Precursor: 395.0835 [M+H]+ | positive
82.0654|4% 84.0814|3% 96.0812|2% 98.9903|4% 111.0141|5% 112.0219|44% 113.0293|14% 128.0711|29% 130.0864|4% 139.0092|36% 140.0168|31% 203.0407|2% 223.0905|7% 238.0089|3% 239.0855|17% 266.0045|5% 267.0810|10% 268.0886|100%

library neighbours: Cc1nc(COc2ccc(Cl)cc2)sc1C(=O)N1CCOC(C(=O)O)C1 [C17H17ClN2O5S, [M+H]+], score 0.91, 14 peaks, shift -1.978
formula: C18H19ClN2O4S
fragments: 266.0045 C12H9ClNO2S+; 239.0855 C11H15N2O2S+; 223.0905 C11H15N2OS+; 140.0168 C6H6NOS+; 128.0711 C6H10NO2+; 113.0293 C5H7NS+; 112.0219 C5H6NS+; 111.0141 C5H5NS+
smiles: Cc1nc(COc2ccc(Cl)cc2)sc1C(=O)N1CCC(C)(C(=O)O)C1
instrument: Bruker timsTOF Pro 2
collision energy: 40 eV
ccs: 195.9
